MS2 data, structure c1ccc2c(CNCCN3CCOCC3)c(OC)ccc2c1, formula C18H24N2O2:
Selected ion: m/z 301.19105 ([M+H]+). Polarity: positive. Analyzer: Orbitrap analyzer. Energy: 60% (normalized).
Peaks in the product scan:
115.05395=5 128.06176=3
141.06958=100 143.08528=6
171.08037=24
